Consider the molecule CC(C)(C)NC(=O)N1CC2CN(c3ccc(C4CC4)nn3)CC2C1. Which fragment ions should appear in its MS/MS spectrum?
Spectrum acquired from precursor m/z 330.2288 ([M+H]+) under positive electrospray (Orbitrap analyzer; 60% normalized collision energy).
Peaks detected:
strong [30-100%]: m/z 121.0756 [C7H9N2+], 148.0865 [C8H10N3+], 186.1024 [C11H12N3+], 231.1606 [C13H19N4+]
medium [5-30%]: m/z 44.0493 [C2H6N+], 82.0647 [C5H8N+], 94.0647 [C6H8N+], 108.0440 [C6H6NO+], 162.1022 [C9H12N3+], 164.1179 [C9H14N3+], 198.1025 [C12H12N3+], 257.1398 [C14H17N4O+]
